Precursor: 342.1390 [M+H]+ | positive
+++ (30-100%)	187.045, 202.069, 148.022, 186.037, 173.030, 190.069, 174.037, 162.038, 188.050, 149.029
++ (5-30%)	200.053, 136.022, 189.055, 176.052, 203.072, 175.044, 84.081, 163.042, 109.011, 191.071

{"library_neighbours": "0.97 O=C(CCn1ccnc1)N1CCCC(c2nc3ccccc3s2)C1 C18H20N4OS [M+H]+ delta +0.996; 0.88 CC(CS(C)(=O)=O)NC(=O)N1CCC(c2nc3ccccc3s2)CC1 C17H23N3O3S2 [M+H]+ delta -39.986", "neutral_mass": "341.1310", "formula": "C17H19N5OS", "diagnostic_ions": "84.081 = tetrahydropyridinium (piperidine type)", "smiles": "O=C(CCn1cncn1)N1CCCC(c2nc3ccccc3s2)C1", "instrument": "Bruker timsTOF Pro 2", "collision_energy": "60 eV", "ccs": "168.2"}
